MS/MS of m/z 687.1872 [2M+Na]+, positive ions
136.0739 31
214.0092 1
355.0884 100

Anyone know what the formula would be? C14H15F3N2O4. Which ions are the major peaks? 136.0739 C6H11NNaO+. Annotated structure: COCC1(C(=O)O)CCCN1C(=O)c1ccc(C(F)(F)F)cn1. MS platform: Bruker timsTOF Pro 2. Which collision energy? stepped 20/40/60 eV. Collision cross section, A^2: 246.8.
